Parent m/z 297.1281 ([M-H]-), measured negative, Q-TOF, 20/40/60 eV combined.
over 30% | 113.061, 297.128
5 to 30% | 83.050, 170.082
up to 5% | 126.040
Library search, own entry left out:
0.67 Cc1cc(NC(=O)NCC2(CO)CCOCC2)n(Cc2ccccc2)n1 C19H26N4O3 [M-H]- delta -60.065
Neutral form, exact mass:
298.1351
From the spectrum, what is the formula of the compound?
C14H22N2O3S
Give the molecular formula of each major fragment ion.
170.082 C8H12NO3-, 113.061 C6H9O2-, 83.050 C5H7O-
Structure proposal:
CC(C)c1ncc(C(=O)NCC2(CO)CCOCC2)s1
